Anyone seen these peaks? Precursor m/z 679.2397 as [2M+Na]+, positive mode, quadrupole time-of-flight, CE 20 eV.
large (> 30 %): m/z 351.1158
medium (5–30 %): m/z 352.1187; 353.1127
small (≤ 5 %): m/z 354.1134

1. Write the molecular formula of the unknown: C15H21FN2O3S
